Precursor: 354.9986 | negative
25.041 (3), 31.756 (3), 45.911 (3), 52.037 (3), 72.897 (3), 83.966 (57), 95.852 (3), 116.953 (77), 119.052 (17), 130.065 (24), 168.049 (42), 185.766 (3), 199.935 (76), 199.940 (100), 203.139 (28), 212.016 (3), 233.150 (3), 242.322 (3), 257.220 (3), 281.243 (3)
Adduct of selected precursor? [M-H]-
Candidate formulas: C14H13ClN2O3S2 (+0.7 ppm), C11H8N4O8S (-1.1 ppm), C10H6F2N8OS2 (-4.3 ppm), C7H5Cl2F3N10 (+8.7 ppm), C10H9N6O5PS (-9.5 ppm); 166 CHNOPSFCl formulas within 10 ppm
Which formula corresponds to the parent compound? C14H13ClN2O3S2
Functional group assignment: carboxylic acid, amide, piperidine, thiophene, thiazole, aryl chloride
Structure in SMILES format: O=C(O)C1CCCN(C(=O)c2csc(-c3ccc(Cl)s3)n2)C1
Which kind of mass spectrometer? Bruker timsTOF Pro 2
Energy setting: 60 eV
Collision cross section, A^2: 192.7
